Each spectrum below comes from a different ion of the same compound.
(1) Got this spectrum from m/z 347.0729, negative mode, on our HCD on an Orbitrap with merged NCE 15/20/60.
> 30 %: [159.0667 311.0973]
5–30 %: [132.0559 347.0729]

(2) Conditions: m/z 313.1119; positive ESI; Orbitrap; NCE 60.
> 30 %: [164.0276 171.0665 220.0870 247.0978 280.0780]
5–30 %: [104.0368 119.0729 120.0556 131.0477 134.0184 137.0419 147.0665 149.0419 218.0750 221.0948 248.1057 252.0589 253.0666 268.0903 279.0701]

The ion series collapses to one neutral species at 312.1035 from 347.0729 as [M+Cl]-; 312.1046 from 313.1119 as [M+H]+.
1. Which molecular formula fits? C16H16N4OS
2. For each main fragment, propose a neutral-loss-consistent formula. from the [M+Cl]- precursor, 311.0973 C16H15N4OS-, 159.0667 C8H7N4-, 132.0559 C7H6N3-
3. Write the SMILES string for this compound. CSc1ccc(C(O)CNc2ncnc3ncccc23)cc1
